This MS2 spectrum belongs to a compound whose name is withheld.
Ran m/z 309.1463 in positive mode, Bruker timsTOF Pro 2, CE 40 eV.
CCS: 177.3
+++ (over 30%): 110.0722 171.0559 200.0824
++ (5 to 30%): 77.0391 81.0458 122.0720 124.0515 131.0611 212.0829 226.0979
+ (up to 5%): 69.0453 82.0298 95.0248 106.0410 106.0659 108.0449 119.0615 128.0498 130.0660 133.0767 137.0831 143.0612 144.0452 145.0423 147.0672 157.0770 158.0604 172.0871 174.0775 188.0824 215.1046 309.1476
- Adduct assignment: [M+H]+
- State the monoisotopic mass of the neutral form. 308.1386
- Proposed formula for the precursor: C16H17N6O+
- Any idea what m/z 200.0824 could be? C11H10N3O+
- Structurally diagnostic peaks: 77.0391 = phenyl
- Give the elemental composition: C16H16N6O
- Top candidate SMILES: Cc1nc(C2CN(c3nccc(Oc4ccccc4)n3)C2)n[nH]1
